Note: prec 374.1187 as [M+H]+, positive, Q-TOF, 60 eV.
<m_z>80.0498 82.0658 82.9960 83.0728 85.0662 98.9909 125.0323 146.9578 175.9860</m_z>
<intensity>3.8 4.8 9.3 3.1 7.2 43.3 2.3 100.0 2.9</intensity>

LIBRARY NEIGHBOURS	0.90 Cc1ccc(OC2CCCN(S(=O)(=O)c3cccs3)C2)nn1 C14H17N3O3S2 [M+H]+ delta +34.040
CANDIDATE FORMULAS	C16H16FN7OS (-1.8 ppm), C12H25Cl2N5O2S (+2.2 ppm), C26H15NO2 (+3.1 ppm), C14H25ClFNO5S (-3.2 ppm), C15H23N3O4S2 (-4.2 ppm); 114 CHNOPSFCl formulas within 10 ppm
FORMULA	C15H23N3O4S2
GROUPS	methoxy, sulfonamide, urea, pyrrolidine, thiophene
SMILES	COC1CC(NC(=O)NCC2CCN(S(=O)(=O)c3cccs3)C2)C1
